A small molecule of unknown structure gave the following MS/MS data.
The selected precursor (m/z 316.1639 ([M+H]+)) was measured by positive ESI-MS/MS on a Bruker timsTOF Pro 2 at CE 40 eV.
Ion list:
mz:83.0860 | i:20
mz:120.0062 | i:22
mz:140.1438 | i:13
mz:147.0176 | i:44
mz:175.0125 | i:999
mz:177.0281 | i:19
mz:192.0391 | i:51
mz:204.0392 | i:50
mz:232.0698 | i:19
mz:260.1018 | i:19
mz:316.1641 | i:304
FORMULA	C15H20F3N3O
SMILES	CC(C)(C)C1CCCN(C(=O)c2cnc(C(F)(F)F)nc2)C1
